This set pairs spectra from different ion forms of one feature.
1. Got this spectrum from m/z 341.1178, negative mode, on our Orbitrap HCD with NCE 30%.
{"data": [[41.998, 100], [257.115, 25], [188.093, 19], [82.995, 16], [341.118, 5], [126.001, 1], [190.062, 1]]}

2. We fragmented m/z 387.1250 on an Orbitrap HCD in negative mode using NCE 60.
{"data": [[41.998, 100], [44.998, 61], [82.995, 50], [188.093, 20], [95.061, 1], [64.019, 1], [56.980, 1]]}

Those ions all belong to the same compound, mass 342.1251 from 341.1178 as [M-H]-, 342.1268 from 387.1250 as [M+HCOO]-.
Q: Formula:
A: C16H18N6OS
Q: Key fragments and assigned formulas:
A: from the [M+HCOO]- precursor, 82.995 C4H3S-, 41.998 CNO-
Q: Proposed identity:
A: N-(2-((6-(3,5-dimethyl-1H-pyrazol-1-yl)pyridazin-3-yl)amino)ethyl)thiophene-2-carboxamide
Q: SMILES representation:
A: C(=O)(NCCNc1ccc(-n2nc(C)cc2C)nn1)c1cccs1
